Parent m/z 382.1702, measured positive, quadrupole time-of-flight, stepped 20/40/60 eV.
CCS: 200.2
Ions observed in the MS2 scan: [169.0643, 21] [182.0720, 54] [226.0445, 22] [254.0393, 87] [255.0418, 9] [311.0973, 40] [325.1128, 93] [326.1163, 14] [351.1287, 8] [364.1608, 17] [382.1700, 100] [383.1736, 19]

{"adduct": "[M+H]+", "formula": "C20H23N5OS", "smiles": "CC1CN(C(=O)c2csc(-c3cnn(-c4ccccc4)c3)n2)CC(C)N1C"}
